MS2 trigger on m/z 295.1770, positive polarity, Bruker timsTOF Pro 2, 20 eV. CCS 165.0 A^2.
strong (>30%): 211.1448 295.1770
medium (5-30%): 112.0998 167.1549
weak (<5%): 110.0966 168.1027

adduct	[M+H]+
candidate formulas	C14H22N4O3 (+1.8 ppm), C8H23N8O2P (+5.3 ppm), C13H26O7 (+6.4 ppm); 13 CHNOPSFCl formulas within 10 ppm
formula	C14H22N4O3
fragments	211.1448 C11H19N2O2+; 167.1549 C10H19N2+; 112.0998 C6H12N2+
smiles	Cc1nc(CN2CCCN(C3CC(C)OC3=O)CC2)no1
name	5-methyl-3-{4-[(5-methyl-1,2,4-oxadiazol-3-yl)methyl]-1,4-diazepan-1-yl}oxolan-2-one
